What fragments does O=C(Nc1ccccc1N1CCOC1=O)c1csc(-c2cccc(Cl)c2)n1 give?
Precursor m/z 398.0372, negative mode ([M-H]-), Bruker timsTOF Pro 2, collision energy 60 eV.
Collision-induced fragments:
{117.046, 100} [C7H5N2-] {130.054, 19} [C8H6N2-] {131.061, 56} [C8H7N2-] {133.040, 25} [C7H5N2O-] {147.056, 18} [C8H7N2O-] {156.034, 19}
{159.057, 64} [C9H7N2O-] {193.984, 34} [C9H5ClNS-]
